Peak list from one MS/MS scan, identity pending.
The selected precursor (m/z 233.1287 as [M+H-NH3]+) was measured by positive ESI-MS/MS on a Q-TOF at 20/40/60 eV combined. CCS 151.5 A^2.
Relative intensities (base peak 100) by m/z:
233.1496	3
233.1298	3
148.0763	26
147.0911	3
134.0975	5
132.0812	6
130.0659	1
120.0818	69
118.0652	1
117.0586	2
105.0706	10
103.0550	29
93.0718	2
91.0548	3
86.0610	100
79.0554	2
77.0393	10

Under [M+H-NH3]+, neutral M equals 233.1287 + 16.0193 = 249.1480 Da.
Note: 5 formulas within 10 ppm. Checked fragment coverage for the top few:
C13H19N3O2 +1.0 ppm, 98%
C10H20FN3O3 -3.6 ppm, 39%
C8H20ClN7 +4.4 ppm, 1%
C11H24NO3P -5.6 ppm, 1%
On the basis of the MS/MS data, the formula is C13H19N3O2 (+1.0 ppm; 6 rings and double bonds).
Product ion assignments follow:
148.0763 C9H10NO+, loss of C4H7NO
120.0818 C8H10N+, loss of C5H7NO2
103.0550 C8H7+, loss of C5H10N2O2
86.0610 C4H8NO+, loss of C9H9NO
77.0393 C6H5+, loss of C7H12N2O2; phenyl
Explained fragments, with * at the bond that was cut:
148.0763 *C(=O)NCC(*)c1ccccc1
120.0818 *CC(N)c1ccccc1
103.0550 *CC(*)c1ccccc1
86.0610 *C1COCCN1
Spectrum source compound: NC(CNC(=O)C1COCCN1)c1ccccc1, C13H19N3O2.
